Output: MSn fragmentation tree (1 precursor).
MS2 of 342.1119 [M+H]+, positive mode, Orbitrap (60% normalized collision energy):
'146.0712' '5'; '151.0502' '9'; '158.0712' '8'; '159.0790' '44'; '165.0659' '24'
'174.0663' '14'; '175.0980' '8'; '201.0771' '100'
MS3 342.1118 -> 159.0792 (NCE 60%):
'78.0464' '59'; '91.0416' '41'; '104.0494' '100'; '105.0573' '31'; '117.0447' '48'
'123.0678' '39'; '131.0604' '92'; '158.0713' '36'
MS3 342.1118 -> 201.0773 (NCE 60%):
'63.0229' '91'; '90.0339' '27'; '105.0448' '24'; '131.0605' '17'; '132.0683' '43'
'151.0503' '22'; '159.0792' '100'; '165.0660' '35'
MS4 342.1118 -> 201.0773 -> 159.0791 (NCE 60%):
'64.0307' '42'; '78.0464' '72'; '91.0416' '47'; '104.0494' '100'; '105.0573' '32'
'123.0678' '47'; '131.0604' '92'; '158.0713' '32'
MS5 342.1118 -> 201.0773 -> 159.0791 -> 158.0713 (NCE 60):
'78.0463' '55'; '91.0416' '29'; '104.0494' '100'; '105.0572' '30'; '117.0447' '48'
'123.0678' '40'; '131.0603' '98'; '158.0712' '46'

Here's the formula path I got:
C17H17ClN5O+ -(C8H8ClN2O)-> C9H9N3+
C17H17ClN5O+ -(C7H8ClN)-> C10H9N4O+ -(CNO)-> C9H9N3+ -(H)-> C9H8N3+
Question: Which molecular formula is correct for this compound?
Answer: C17H16ClN5O
Question: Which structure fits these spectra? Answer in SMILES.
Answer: O=C(NCc1cccc(Cl)c1)NCc1ccnc(-n2ccnc2)c1
